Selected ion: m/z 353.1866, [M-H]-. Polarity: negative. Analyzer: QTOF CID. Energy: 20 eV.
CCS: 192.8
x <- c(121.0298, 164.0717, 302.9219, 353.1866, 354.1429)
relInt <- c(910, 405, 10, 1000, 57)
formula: C21H26N2O3
fragments: 164.0717 C9H10NO2-; 121.0298 C7H5O2-
groups: phenol, urea, benzene ring
smiles: Cc1ccccc1C(C)(C)CNC(=O)N1CCOc2cc(O)ccc2C1
